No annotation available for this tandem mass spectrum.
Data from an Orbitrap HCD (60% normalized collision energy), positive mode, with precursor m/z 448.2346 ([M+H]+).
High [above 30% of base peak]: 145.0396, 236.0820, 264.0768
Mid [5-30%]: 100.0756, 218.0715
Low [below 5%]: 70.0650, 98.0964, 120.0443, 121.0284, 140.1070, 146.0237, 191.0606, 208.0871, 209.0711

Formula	C25H29N5O3
Smiles	O=C(Nc1cccc(C(=O)N2CCCC(CN3CCOCC3)C2)c1)c1ccc2nc[nH]c2c1
